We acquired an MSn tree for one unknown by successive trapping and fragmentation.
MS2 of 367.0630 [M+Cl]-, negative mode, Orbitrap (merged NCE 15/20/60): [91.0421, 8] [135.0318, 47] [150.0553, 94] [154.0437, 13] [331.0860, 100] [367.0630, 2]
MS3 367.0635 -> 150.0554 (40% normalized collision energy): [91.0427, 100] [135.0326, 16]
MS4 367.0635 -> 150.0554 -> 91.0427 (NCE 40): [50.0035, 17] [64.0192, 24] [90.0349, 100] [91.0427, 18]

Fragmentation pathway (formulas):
C15H16ClN4O3S- -(C7H8ClN3OS)-> C8H8NO2- -(C2H3O2)-> C6H5N-
Suggest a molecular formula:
C15H16N4O3S
SMILES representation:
COC(=O)c1ccc(NC(=O)Nc2c3c(nn2C)CSC3)cc1
